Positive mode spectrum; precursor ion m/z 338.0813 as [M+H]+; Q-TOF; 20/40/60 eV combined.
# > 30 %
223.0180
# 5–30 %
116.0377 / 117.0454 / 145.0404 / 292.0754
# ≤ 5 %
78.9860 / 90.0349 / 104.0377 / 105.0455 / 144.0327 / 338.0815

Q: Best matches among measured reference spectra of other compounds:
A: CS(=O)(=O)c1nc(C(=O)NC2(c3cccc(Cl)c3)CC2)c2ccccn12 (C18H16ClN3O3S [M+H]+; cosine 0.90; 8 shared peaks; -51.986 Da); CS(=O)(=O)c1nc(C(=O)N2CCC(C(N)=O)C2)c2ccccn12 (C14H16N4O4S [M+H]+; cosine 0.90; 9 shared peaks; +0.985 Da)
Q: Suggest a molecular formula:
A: C14H15N3O5S
Q: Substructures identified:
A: carboxylic acid, amide, sulfone, pyridine, pyrrolidine, imidazole
Q: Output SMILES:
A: O=S(C)(=O)c1nc(C(=O)N2CCCC2C(=O)O)c2ccccn12
